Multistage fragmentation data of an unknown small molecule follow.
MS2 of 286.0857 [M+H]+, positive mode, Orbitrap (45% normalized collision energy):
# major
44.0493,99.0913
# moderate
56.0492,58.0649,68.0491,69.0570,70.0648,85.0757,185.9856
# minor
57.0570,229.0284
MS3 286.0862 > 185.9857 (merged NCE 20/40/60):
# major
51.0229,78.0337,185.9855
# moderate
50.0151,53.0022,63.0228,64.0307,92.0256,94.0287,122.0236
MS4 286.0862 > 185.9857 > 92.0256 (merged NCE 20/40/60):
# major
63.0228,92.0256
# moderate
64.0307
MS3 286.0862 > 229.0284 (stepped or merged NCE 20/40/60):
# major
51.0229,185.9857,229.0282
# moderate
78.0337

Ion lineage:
C11H16N3O4S+ -(C5H12N2)-> C6H4NO4S+ -(NO3S)-> C6H4O+
C11H16N3O4S+ -(C3H7N)-> C8H9N2O4S+
formula	C11H15N3O4S
smiles	c1ccc([N+](=O)[O-])c(S(=O)(=O)N2CCCNCC2)c1
